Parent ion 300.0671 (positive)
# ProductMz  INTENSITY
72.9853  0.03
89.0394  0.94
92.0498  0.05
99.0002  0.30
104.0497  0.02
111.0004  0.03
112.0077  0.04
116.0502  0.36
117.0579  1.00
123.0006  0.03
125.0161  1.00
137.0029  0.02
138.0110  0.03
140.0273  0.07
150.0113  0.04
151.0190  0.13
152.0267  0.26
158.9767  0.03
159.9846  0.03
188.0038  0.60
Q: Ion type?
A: [M+H]+
Q: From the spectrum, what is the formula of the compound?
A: C13H15Cl2N3O
Q: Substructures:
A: aniline nitrogen, benzene ring, aryl chloride
Q: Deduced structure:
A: c1cc(C)c(Cl)c(NCc2nc(C(C)C)no2)c1Cl
Q: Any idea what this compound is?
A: 2,6-dichloro-3-methyl-N-{[3-(propan-2-yl)-1,2,4-oxadiazol-5-yl]methyl}aniline
Q: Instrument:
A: Bruker timsTOF Pro 2
Q: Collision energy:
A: 60 eV
Q: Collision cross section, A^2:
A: 165.3
